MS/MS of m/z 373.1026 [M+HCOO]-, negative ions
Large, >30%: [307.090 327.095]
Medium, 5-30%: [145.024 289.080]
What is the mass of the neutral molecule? 328.1035
Which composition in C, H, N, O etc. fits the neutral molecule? C15H15F3N2O3
Fragment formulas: 327.095 C15H14F3N2O3-; 307.090 C15H13F2N2O3-; 289.080 C12H12F3N2O3-
Propose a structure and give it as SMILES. O=C(NCCN1C(=O)CCCC1=O)c1cccc(C(F)F)c1F
Which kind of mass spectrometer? Bruker timsTOF Pro 2
Which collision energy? 20 eV
Collision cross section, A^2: 177.3
